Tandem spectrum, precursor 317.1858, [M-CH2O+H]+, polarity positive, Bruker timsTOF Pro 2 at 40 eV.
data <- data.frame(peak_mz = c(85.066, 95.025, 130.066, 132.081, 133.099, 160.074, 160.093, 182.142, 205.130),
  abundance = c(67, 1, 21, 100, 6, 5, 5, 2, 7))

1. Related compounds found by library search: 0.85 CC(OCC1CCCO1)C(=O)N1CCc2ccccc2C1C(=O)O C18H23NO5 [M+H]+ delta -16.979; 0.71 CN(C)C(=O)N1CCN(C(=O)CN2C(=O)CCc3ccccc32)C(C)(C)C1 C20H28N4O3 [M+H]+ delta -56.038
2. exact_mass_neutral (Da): 346.1893
3. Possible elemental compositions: C19H26N2O4 (-0.5 ppm), C19H32ClFS (-1.8 ppm), C15H22N8O2 (+7.3 ppm), C9H25ClF2N10 (-8.5 ppm); 39 CHNOPSFCl formulas within 10 ppm
4. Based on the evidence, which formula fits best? C19H26N2O4
5. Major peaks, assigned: 160.074 C10H10NO+; 132.081 C9H10N+
6. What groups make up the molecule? amide; benzene ring
7. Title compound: N-[(1-carbamoylcyclopentyl)methyl]-2-[(oxolan-2-yl)methoxy]benzamide
8. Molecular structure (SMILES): NC(=O)C1(CNC(=O)c2ccccc2OCC2CCCO2)CCCC1
